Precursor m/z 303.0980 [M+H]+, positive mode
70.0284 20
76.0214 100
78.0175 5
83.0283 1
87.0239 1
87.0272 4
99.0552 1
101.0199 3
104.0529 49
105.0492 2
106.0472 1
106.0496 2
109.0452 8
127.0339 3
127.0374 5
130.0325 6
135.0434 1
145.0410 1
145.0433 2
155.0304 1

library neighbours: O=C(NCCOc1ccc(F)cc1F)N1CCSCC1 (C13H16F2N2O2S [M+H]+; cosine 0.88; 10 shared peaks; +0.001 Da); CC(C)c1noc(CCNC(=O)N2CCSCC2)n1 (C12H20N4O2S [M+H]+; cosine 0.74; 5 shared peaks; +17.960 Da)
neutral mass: 302.0901
formula: C13H16F2N2O2S
diagnostic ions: 109.0452 = fluorobenzyl
rdbe: 6
smiles: O=C(NCCOc1ccc(F)c(F)c1)N1CCSCC1
name: N-[2-(3,4-difluorophenoxy)ethyl]thiomorpholine-4-carboxamide
instrument: Bruker timsTOF Pro 2
collision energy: 60 eV
ccs: 170.6
